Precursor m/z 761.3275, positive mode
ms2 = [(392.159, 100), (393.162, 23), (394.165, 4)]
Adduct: [2M+Na]+
Formula: C20H23N3O4
Precursor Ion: C40H46N6NaO8+
Instrument: Bruker timsTOF Pro 2
Collision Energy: 20/40/60 eV combined
Ccs: 261.7
